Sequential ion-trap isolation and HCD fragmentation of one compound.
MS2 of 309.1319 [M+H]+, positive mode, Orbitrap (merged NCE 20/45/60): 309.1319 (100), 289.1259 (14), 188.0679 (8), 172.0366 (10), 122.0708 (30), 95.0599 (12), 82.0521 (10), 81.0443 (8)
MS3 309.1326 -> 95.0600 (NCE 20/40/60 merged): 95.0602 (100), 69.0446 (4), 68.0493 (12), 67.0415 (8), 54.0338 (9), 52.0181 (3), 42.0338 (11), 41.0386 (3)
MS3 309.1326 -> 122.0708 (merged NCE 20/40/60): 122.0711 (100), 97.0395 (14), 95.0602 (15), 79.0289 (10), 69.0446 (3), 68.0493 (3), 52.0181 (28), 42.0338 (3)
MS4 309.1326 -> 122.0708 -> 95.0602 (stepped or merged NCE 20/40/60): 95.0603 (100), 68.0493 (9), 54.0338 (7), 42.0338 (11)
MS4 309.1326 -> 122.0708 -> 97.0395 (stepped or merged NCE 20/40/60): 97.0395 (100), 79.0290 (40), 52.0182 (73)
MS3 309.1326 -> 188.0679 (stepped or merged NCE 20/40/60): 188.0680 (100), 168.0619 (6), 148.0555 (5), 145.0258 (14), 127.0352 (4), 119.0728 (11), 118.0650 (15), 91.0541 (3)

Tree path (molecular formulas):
C15H16F3N4+ -(C9H8F3N)-> C6H8N3+ -(CHN)-> C5H7N2+
C15H16F3N4+ -(C6H7N3)-> C9H9F3N+
Provide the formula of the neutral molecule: C15H15F3N4. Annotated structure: FC(F)(F)c1cccc(N2CCN(c3cnccn3)CC2)c1.
